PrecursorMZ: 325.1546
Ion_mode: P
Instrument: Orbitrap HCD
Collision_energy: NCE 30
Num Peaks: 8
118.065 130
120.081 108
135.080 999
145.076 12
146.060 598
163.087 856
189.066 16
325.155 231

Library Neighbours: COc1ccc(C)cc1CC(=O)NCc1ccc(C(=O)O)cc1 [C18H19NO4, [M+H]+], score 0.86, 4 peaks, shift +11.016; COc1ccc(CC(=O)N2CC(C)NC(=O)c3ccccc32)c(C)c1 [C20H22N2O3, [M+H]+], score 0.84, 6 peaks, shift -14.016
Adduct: [M+H]+
Candidate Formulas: C19H20N2O3 (-0.2 ppm), C10H22FN6O3P (-0.6 ppm), C11H22ClFN6O2 (-1.1 ppm), C14H29ClN2S2 (+3.9 ppm), C12H17FN8O2 (+4.5 ppm); 20 CHNOPSFCl formulas within 5 ppm
Formula: C19H20N2O3
Fragments: 163.087 C9H11N2O+, 146.060 C9H8NO+, 135.080 C9H11O+, 120.081 C8H10N+, 118.065 C8H8N+
Smiles: COc1cc(CC(=O)Nc2cccc3c2CCNC3=O)ccc1C
Name: 2-(3-methoxy-4-methylphenyl)-N-(1-oxo-1,2,3,4-tetrahydroisoquinolin-5-yl)acetamide
